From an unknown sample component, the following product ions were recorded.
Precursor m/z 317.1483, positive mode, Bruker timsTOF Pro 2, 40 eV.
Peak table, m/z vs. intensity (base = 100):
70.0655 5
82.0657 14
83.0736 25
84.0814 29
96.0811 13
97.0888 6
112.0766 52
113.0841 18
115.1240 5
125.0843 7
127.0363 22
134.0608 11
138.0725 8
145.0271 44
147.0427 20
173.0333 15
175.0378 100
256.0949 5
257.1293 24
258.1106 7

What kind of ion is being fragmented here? [M+H]+
What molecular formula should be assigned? C15H19F3N2O2
Can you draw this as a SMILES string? C1CC(CNC)CN1C(=O)COc1cccc(C(F)(F)F)c1
